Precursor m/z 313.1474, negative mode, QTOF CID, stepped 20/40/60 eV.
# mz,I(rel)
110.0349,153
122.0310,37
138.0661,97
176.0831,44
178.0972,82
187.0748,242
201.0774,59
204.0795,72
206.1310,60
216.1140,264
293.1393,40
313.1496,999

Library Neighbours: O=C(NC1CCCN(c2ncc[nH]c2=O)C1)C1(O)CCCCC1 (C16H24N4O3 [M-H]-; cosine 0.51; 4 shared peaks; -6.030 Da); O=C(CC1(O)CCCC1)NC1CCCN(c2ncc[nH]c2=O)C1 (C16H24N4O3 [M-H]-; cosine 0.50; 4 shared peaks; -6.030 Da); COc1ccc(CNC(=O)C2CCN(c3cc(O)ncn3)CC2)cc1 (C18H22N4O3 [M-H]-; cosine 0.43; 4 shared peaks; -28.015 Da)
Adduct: [M-H]-
Neutral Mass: 314.1554
Candidate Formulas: C14H20F2N4O2 (-2.4 ppm), C13H28Cl2N2O2 (+6.0 ppm), C11H24ClFN4O3 (+8.2 ppm), C10H24FN4O4P (+8.8 ppm), C19H22O4 (+9.1 ppm); 35 CHNOPSFCl formulas within 10 ppm
Formula: C14H20F2N4O2
Neutral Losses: FH (hydrogen fluoride) to 293.1393
Smiles: CCOc1cc(N2CCCCC2C(=O)NCC(F)F)ncn1
